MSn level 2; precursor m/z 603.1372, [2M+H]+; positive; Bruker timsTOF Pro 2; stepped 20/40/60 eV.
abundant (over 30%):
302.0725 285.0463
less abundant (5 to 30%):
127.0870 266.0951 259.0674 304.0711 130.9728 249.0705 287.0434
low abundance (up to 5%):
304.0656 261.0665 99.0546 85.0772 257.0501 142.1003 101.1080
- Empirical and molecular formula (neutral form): C12H16ClN3O2S
- Double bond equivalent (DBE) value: 6
- Give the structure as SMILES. C(=O)(Cc1ccc(Cl)s1)N1CCCN(C(N)=O)CC1
